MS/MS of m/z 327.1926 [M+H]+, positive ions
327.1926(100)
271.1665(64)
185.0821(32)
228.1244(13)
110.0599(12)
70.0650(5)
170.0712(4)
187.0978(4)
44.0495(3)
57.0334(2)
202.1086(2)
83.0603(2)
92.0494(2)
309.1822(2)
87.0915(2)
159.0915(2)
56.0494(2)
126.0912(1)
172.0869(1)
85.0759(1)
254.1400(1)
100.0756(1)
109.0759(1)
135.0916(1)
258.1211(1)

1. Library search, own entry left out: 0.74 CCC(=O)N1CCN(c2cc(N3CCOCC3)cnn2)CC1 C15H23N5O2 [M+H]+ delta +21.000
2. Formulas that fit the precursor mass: C17H22N6O (-0.6 ppm), C17H30N2S2 (+0.9 ppm), C16H32ClFOS (+2.1 ppm); 17 CHNOPSFCl formulas within 5 ppm
3. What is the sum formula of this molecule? C17H22N6O
4. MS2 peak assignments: 271.1665 C14H19N6+, 228.1244 C12H14N5+, 187.0978 C10H11N4+, 185.0821 C10H9N4+, 170.0712 C10H8N3+, 110.0599 C6H8NO+, 70.0650 C4H8N+, 44.0495 C2H6N+
5. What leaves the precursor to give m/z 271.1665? C3H4O
6. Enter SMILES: CCC(=O)N1CCN(c2ccc(Nc3cccc(C)n3)nn2)CC1
7. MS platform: Orbitrap ID-X
8. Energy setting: stepped or merged NCE 20/45/60
